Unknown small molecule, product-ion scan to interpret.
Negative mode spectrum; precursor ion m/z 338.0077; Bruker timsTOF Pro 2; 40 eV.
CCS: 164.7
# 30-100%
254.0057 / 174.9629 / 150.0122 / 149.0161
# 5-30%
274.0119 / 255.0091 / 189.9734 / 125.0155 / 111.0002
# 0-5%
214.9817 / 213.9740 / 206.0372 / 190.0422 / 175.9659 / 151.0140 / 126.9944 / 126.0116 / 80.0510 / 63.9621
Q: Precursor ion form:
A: [M-H]-
Q: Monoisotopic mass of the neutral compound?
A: 339.0144
Q: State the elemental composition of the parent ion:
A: C12H11ClF2NO4S-
Q: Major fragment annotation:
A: 213.9740 C8H5ClNO2S-; 189.9734 C6H5ClNO2S-; 174.9629 C6H4ClO2S-; 111.0002 C6H4Cl-
Q: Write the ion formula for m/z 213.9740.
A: C8H5ClNO2S-
Q: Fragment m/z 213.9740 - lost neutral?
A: C4H6F2O2
Q: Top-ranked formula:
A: C12H12ClF2NO4S
Q: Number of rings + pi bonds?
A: 6
Q: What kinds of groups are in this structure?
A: carboxylic acid; sulfonamide; benzene ring; aryl chloride
Q: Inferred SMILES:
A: CC1(NS(=O)(=O)c2cc(Cl)ccc2C(=O)O)CC(F)(F)C1
